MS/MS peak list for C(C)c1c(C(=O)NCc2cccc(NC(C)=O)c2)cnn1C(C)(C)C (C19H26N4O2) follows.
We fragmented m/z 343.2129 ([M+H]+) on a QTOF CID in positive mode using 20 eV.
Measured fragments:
30-100%: 123.056 [C6H7N2O+]; 270.124 [C15H16N3O2+]; 287.151 [C15H19N4O2+]
5-30%: 97.077 [C5H9N2+]; 148.076 [C9H10NO+]; 244.145; 245.142 [C13H17N4O+]
0-5%: 343.214 [C19H27N4O2+]
